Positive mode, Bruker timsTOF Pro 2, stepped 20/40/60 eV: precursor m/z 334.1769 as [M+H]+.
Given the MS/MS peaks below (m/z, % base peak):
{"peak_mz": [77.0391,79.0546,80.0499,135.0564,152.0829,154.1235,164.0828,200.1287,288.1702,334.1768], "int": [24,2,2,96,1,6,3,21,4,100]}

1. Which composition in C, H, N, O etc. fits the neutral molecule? C17H23N3O4
2. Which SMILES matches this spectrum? O=C(O)C1CCC(C2CCN(C(=O)c3cc(C4CC4)[nH]n3)CC2)O1
